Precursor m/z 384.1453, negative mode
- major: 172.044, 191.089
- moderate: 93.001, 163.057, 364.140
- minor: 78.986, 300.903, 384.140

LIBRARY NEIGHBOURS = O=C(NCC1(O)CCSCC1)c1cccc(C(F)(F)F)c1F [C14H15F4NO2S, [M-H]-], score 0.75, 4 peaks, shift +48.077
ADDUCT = [M-H]-
FORMULA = C19H25F2NO3S
FRAGMENTS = 364.140 C19H23FNO3S-; 172.044 C7H10NO2S-; 93.001 C2H5O2S-
RDBE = 7
GROUPS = amide; sulfone; benzene ring; aryl fluoride
SMILES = O=C(CC1CCCS(=O)(=O)C1)NC1(c2ccc(F)cc2F)CCCCC1
INSTRUMENT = Bruker timsTOF Pro 2
COLLISION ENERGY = 20/40/60 eV combined
CCS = 187.4
